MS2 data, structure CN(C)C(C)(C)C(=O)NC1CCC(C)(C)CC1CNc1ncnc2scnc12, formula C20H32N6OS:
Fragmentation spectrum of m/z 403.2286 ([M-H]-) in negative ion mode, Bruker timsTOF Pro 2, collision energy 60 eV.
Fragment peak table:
intense [over 30%]	151.008
moderate [5 to 30%]	123.997, 163.007, 164.016
faint [up to 5%]	403.233
Ion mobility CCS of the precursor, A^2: 200.6
